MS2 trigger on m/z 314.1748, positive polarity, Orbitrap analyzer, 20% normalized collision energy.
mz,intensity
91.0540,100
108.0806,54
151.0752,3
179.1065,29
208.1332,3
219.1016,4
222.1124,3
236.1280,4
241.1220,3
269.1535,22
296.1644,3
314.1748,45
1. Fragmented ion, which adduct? [M+H]+
2. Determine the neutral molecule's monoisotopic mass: 313.1678
3. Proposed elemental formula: C19H23NO3
4. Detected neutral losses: C6H6 (benzene) to 236.1280
5. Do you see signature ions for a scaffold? 91.0540 = benzyl/tropylium
6. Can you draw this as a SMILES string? CCOc1ccc(CC(=O)NCc2ccccc2)cc1OCC
